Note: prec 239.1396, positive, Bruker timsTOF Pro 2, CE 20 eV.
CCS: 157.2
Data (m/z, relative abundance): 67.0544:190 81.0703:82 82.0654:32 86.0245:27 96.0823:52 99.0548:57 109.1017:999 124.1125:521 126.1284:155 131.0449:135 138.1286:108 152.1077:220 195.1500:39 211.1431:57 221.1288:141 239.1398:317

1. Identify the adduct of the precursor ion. [M+H-H2O]+
2. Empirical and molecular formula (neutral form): C12H20N2O4
3. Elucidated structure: CCCC1(O)CCN(C(=O)C2COC(=O)N2)CC1
